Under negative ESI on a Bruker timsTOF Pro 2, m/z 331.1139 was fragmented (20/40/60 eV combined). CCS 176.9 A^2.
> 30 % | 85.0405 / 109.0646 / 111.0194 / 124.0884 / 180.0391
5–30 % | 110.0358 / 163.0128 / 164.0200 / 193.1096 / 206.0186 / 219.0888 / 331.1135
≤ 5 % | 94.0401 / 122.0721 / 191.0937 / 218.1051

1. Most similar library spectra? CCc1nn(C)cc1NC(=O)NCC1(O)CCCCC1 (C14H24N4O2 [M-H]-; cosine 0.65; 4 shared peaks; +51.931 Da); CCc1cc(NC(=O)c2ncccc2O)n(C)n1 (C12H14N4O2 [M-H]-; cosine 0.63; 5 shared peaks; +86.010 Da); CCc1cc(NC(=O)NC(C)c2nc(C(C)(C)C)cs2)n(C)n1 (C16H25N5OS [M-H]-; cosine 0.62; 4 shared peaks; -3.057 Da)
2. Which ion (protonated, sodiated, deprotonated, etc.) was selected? [M-H]-
3. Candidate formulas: C12H15F3N6O2 (+1.0 ppm), C14H22ClFN4S (-7.8 ppm), C10H17FN8O2S (+9.8 ppm); 73 CHNOPSFCl formulas within 10 ppm
4. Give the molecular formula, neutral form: C12H15F3N6O2
5. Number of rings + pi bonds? 7
6. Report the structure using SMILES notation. CCc1cc(NC(=O)NC(C)c2nc(C(F)(F)F)no2)n(C)n1
